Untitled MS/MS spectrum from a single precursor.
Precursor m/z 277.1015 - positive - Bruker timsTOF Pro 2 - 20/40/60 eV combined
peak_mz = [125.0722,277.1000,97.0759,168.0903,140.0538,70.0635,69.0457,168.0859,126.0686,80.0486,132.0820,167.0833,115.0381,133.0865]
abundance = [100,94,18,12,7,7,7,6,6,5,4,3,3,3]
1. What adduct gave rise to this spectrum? [M+H-CH3OH]+
2. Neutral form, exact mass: 308.1195
3. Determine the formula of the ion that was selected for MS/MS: C14H17N2O2S+
4. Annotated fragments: 168.0903 C8H12N2O2+, 168.0859 C9H14NS+, 140.0538 C7H10NS+, 126.0686 C7H10O2+, 125.0722 C6H9N2O+, 97.0759 C5H9N2+, 80.0486 C5H6N+, 69.0457 C3H5N2+
5. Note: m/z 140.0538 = C7H10NS+
6. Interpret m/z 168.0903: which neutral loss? C6H5S
7. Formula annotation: C15H20N2O3S
8. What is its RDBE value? 7
9. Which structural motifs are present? amide, lactam, methoxy, thioether, benzene ring, piperazine
10. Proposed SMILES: COCCN1CCN(C(=O)CSc2ccccc2)CC1=O
11. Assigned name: 1-(2-methoxyethyl)-4-[2-(phenylsulfanyl)acetyl]piperazin-2-one
